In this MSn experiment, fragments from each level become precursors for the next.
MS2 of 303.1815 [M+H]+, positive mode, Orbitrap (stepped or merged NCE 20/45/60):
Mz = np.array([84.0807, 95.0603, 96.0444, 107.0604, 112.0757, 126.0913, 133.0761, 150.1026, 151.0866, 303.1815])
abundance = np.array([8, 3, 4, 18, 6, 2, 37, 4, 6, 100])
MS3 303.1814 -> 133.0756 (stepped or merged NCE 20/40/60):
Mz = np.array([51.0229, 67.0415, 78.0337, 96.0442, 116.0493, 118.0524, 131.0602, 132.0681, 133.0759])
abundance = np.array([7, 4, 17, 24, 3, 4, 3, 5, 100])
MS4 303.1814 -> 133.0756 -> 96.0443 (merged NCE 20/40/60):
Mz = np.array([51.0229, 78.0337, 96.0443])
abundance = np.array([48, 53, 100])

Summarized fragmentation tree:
C16H23N4O2+ -(C8H14N2O2)-> C8H9N2+
formula: C16H22N4O2
smiles: CC(=O)N1CCC(C(=O)NC2CN(c3ccccn3)C2)CC1
